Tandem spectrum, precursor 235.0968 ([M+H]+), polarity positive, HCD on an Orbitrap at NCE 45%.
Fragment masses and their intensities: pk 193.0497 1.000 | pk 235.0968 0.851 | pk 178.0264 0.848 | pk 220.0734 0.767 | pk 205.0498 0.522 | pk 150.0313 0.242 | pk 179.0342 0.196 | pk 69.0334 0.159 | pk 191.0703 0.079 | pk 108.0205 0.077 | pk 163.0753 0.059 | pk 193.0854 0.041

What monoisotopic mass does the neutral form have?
234.0892
Major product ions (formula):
220.0734 C12H12O4+; 205.0498 C11H9O4+; 193.0497 C10H9O4+; 191.0703 C11H11O3+; 179.0342 C9H7O4+; 178.0264 C9H6O4+; 150.0313 C8H6O3+; 69.0334 C4H5O+
What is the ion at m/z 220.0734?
C12H12O4+
Identify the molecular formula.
C13H14O4
Identify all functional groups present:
ketone; methoxy; benzene ring
Q: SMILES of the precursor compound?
COc1cc2c(c3c1C(=O)CC(C)O3)CCO2
Exam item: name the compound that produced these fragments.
Antibiotic LL-D253gamma
